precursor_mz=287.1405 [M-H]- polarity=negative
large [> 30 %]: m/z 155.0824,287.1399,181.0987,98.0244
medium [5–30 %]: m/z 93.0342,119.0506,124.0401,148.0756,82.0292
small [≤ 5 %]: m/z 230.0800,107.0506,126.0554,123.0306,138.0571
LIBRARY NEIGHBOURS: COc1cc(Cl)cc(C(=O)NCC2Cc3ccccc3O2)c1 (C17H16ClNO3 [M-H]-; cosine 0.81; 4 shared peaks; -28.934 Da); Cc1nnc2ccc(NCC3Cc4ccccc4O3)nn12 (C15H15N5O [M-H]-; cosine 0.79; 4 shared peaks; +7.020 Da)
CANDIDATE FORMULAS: C16H20N2O3 (+1.3 ppm), C11H21ClN6O (+4.3 ppm), C9H17FN8O2 (+6.7 ppm); 20 CHNOPSFCl formulas within 10 ppm
FORMULA: C16H20N2O3
SMILES: CCN1CC(C(=O)NC2COc3ccccc3C2)CC1=O
NAME: N-(3,4-dihydro-2H-1-benzopyran-3-yl)-1-ethyl-5-oxopyrrolidine-3-carboxamide
INSTRUMENT: Bruker timsTOF Pro 2
COLLISION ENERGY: stepped 20/40/60 eV
CCS: 174.0
